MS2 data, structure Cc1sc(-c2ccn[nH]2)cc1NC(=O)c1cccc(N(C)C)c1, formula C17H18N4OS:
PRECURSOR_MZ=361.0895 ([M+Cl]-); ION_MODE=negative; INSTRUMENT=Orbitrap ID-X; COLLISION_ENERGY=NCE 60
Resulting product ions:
strong (>30%): 204.0233 [C9H6N3OS-] 227.1054 291.0704 [C16H11N4S-] 307.1021 [C17H15N4S-] 325.1115 [C17H17N4OS-]
